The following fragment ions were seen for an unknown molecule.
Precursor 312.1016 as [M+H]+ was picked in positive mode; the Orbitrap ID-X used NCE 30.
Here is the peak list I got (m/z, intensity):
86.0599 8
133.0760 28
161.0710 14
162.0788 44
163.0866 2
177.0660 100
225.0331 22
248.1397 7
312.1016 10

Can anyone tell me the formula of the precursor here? C13H18N3O4S+. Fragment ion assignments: 225.0331 C9H9N2O3S+, 162.0788 C9H10N2O+, 161.0710 C9H9N2O+, 133.0760 C8H9N2+, 86.0599 C4H8NO+. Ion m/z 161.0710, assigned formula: C9H9N2O+. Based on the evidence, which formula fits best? C13H17N3O4S. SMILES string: Cc1[nH]nc(-c2ccc(S(=O)(=O)N3CCOCC3)o2)c1C. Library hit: 4-{[5-(3,4-DIMETHYL-1H-PYRAZOL-5-YL)FURAN-2-YL]SULFONYL}MORPHOLINE.
